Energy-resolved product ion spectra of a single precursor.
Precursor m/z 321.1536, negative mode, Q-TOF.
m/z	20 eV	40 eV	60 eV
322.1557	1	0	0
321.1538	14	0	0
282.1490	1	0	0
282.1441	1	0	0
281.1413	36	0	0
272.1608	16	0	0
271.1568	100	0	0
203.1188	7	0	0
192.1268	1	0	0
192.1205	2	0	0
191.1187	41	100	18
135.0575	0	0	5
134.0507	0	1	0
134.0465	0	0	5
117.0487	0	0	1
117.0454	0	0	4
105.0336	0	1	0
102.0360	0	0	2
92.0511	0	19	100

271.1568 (C15H19N4O-) is most intense at low collision energy but is overtaken by 92.0511 (C6H6N-) at high collision energy.
adduct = [M-H]-
formula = C16H20F2N4O
smiles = CC(C)(C)NC(=O)c1ccc(NCc2nccn2C(F)F)cc1
